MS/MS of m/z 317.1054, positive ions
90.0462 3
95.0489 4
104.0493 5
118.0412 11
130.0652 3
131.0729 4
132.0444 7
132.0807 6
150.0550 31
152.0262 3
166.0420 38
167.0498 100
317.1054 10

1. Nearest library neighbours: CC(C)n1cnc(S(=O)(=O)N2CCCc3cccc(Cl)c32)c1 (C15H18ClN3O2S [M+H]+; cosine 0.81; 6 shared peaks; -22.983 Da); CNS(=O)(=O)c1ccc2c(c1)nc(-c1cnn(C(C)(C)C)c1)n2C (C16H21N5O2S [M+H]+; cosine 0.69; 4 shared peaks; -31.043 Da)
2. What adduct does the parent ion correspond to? [M+H]+
3. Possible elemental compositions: C9H19Cl2FN6O (-0.1 ppm), C10H16F4N4OS (+0.1 ppm), C12H14F2N4O4 (-0.6 ppm), C17H17ClN2O2 (+0.8 ppm), C15H13FN4O3 (+3.0 ppm); 30 CHNOPSFCl formulas within 5 ppm
4. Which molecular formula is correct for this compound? C17H17ClN2O2
5. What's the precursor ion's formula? C17H18ClN2O2+
6. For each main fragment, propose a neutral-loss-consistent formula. 166.0420 C9H9ClN+; 152.0262 C8H7ClN+; 150.0550 C8H8NO2+; 132.0807 C9H10N+; 132.0444 C8H6NO+; 131.0729 C9H9N+; 104.0493 C7H6N+; 90.0462 C7H6+
7. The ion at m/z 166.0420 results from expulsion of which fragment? C8H9NO2
8. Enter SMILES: O=C(NO)c1ccc(CN2CCCc3cc(Cl)ccc32)cc1
9. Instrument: Orbitrap ID-X
10. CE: stepped or merged NCE 15/20/60
